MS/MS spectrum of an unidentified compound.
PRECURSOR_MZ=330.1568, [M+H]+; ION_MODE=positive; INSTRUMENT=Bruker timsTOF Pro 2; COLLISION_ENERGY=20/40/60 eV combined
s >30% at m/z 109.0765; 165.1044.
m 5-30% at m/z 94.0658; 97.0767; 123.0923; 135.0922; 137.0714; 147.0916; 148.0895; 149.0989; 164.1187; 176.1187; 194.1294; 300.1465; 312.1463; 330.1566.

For [M+H]+ the neutral molecule weighs 330.1568 - 1.0073 = 329.1495.
10 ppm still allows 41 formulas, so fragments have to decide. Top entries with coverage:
C13H20FN5O4 -1.2 ppm, 100%
C16H19N5O3 +2.2 ppm, 97%
C14H24N3O4P -2.8 ppm, 97%
C15H24ClN3O3 -3.3 ppm, 97%
C11H20ClN9O +4.8 ppm, 97%
Fragment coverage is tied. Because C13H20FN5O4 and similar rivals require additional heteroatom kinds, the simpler C16H19N5O3 is chosen (+2.2 ppm; RDBE 10).
Interpretation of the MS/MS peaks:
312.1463 C16H18N5O2+, loss of water (H2O)
300.1465 C15H18N5O2+, loss of formaldehyde (CH2O)
194.1294 C10H16N3O+, loss of C6H4N2O2
176.1187 C10H14N3+, loss of C6H6N2O3
165.1044 C9H13N2O+, loss of C7H7N3O2
164.1187 C9H14N3+, loss of C7H6N2O3
137.0714 C7H9N2O+, loss of C9H11N3O2
123.0923 C7H11N2+, loss of C9H9N3O3
109.0765 C6H9N2+, loss of C10H11N3O3
This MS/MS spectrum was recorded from Cc1nn(C)cc1C1OCCC1NCc1nc(-c2ccco2)no1, which has the formula C16H19N5O3.
